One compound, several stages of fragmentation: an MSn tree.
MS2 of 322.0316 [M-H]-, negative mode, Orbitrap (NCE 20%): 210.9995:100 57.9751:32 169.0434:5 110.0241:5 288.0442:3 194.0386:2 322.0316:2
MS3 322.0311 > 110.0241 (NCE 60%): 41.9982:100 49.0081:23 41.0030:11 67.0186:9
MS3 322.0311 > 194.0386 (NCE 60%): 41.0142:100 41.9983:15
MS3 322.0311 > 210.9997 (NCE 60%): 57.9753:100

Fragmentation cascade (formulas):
C13H12N3O3S2- -(C8H8N2OS2)-> C5H4NO2-
C13H12N3O3S2- -(C5H5NO2)-> C8H7N2OS2-
formula: C13H13N3O3S2
smiles: Cc1sc(NC(=S)NC(=O)c2ccco2)c(C(N)=O)c1C
